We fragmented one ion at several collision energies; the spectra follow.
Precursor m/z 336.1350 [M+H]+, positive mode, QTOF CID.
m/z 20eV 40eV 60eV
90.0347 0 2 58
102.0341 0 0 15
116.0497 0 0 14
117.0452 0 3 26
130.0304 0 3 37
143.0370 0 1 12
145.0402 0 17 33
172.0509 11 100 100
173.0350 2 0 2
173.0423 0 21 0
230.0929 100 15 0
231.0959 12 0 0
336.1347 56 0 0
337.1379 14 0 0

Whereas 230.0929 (C12H12N3O2+) is the most intense fragment under gentle conditions, 172.0509 (C9H6N3O+) prevails under harsh ones.
Question: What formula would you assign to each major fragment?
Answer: 230.0929 C12H12N3O2+; 172.0509 C9H6N3O+; 145.0402 C8H5N2O+; 143.0370 C9H5NO+; 130.0304 C8H4NO+; 117.0452 C7H5N2+; 116.0497 C8H6N+; 102.0341 C7H4N+
Question: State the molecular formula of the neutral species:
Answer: C19H17N3O3
Question: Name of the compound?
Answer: 4-(3-methyl-2,3,4,5-tetrahydro-1,4-benzoxazepine-4-carbonyl)-1,2-dihydrophthalazin-1-one
Question: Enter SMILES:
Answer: O1CC(C)N(C(=O)c2n[nH]c(=O)c3ccccc23)Cc2ccccc21
